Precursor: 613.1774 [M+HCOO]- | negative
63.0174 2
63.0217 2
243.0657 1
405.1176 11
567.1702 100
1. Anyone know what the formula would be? C26H32O14
2. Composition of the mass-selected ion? C27H33O16-
3. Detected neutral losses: CH2O2 (formic acid from the adduct) to 567.1702
4. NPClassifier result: Shikimates and Phenylpropanoids / Stilbenoids
5. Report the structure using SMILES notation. OCC1OC(Oc2cc(O)cc(C=Cc3ccc(OC4OC(CO)C(O)C(O)C4O)cc3O)c2)C(O)C(O)C1O
6. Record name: Mulberroside A
7. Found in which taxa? Morus alba, Morus nigra, Morus lhou
8. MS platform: Orbitrap ID-X
9. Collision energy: NCE 15%
